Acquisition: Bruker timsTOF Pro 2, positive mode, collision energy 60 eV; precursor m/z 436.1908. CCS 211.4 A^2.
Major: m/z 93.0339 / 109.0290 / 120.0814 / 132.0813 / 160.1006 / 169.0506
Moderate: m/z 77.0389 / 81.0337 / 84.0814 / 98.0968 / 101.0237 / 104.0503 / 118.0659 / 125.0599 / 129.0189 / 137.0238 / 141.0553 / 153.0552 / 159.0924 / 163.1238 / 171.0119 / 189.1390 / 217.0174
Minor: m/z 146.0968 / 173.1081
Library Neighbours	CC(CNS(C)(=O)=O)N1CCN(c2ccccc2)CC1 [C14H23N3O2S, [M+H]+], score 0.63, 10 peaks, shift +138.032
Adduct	[M+H]+
Formula	C21H29N3O5S
Precursor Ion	C21H30N3O5S+
Fragments	160.1006 C10H12N2+, 132.0813 C9H10N+, 120.0814 C8H10N+, 109.0290 C6H5O2+, 93.0339 C6H5O+
Smiles	CCc1oc(C(=O)OC)cc1S(=O)(=O)NCC(C)N1CCN(c2ccccc2)CC1
